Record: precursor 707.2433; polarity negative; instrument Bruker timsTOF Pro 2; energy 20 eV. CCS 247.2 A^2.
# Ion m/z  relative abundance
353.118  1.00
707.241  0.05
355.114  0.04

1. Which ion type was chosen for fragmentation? [2M-H]-
2. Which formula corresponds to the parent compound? C16H22N2O5S
3. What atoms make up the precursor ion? C32H43N4O10S2-
4. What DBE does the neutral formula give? 7
